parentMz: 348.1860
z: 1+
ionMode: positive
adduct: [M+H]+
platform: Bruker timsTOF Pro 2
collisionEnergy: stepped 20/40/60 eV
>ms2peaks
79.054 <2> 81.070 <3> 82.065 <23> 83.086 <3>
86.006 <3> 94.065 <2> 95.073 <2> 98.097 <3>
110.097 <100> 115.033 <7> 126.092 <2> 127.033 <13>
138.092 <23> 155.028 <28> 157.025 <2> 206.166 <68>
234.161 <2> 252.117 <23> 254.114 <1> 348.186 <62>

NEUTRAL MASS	347.1780
FORMULA	C17H25N5OS
FRAGMENTS	252.117 C12H18N3OS+; 206.166 C12H20N3+; 155.028 C6H7N2OS+; 138.092 C8H12NO+; 127.033 C5H7N2S+; 115.033 C4H7N2S+; 110.097 C7H12N+; 82.065 C5H8N+
GROUPS	amide, tertiary amine, piperidine, pyrazole, thiazole
SMILES	Cc1cc(C)n(CC2CCCCN2CC(=O)N(C)c2nccs2)n1
